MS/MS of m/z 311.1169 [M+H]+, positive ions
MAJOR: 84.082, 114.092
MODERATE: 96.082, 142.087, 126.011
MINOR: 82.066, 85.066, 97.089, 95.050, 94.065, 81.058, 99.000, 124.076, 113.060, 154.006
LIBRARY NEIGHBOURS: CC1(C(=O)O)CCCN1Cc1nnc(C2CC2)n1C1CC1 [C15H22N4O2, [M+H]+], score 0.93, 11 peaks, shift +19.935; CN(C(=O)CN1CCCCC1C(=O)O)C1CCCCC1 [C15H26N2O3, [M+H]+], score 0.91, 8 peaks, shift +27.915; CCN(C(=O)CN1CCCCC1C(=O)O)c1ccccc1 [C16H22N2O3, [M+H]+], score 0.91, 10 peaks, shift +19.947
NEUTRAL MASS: 310.1084
CANDIDATE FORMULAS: C7H17F3N4O6 (-1.3 ppm), C14H24Cl2O3 (-2.0 ppm), C10H16F2N4O5 (+2.4 ppm), C15H19ClN2O3 (+3.9 ppm), C16H14N4O3 (+9.8 ppm); 47 CHNOPSFCl formulas within 10 ppm
FORMULA: C15H19ClN2O3
PRECURSOR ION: C15H20ClN2O3+
FRAGMENTS: 142.087 C7H12NO2+; 126.011 C6H5ClN+; 114.092 C6H12NO+; 96.082 C6H10N+; 85.066 C5H9O+; 84.082 C5H10N+; 82.066 C5H8N+
GROUPS: carboxylic acid; amide; tertiary amine; benzene ring; pyrrolidine; aryl chloride
SMILES: CC1(C(=O)O)CCCN1CCC(=O)Nc1ccc(Cl)cc1
INSTRUMENT: Bruker timsTOF Pro 2
COLLISION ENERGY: 60 eV
CCS: 175.9
